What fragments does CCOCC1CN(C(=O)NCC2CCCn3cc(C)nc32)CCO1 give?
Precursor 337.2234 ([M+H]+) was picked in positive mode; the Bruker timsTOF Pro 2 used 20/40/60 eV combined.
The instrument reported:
135.092:19 136.100:24 149.108:4 192.114:100 337.224:3
Collision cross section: 185.3
